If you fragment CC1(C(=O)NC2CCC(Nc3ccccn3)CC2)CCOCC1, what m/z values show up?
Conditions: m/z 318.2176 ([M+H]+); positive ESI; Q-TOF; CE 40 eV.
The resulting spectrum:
Big peaks (>30%): 81.0699 [C6H9+]	95.0608 [C5H7N2+]	99.0808 [C6H11O+] | Mid-size peaks (5-30%): 69.0699 [C5H9+]	79.0544 [C6H7+]	106.0655 [C7H8N+]	175.1232 [C11H15N2+]	224.1651 [C13H22NO2+]
CCS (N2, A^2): 177.2
